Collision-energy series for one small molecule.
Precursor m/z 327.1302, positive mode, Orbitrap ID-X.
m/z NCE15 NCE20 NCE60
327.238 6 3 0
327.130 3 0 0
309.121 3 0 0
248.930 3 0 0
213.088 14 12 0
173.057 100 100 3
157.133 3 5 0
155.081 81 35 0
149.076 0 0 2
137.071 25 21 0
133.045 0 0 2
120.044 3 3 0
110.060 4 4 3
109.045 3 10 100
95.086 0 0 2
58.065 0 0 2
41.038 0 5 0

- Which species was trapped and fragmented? [M+H]+
- Major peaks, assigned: 173.057 C9H8F3+; 155.081 C7H11N2O2+; 137.071 C7H9N2O+
- Molecular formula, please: C16H17F3N2O2
- Molecular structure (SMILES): O=C(NC(CC(F)(F)F)c1ccccc1)C1CC(C2CC2)=NO1
